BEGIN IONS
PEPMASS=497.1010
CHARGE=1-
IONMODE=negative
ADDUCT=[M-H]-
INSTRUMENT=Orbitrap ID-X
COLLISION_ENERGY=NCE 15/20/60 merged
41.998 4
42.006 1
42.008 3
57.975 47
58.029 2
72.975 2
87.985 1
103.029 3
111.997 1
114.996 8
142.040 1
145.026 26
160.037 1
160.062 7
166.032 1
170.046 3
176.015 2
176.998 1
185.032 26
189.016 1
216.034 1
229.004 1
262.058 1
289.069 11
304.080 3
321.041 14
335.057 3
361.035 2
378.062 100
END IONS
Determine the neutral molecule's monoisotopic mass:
498.1086
Major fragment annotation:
41.998 CNO-
Deduce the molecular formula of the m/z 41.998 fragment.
CNO-
What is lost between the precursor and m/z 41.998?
C22H16F3N5OS
Diagnostic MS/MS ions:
41.998 = cyanate
Composition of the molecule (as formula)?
C23H17F3N6O2S
rdbe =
17
Which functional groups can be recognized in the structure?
amide; imide; urea; thioether; benzene ring; pyridine; trifluoromethyl
Identify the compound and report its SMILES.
O=C(CSc1nnc(-c2ccncc2)n1-c1cccc(C(F)(F)F)c1)NC(=O)Nc1ccccc1
